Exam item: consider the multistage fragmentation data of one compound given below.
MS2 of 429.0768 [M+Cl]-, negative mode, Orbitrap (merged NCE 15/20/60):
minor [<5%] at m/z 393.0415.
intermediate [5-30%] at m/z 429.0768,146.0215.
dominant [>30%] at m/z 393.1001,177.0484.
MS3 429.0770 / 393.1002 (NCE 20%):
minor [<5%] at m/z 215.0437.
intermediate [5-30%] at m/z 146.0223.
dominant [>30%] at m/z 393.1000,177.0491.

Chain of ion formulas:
C18H17ClF3N4OS-, minus ClH gives C18H16F3N4OS-
formula	C18H17F3N4OS
smiles	Cc1nn(CCNC(=O)c2ccc(C(F)(F)F)nc2)c(C)c1-c1ccsc1
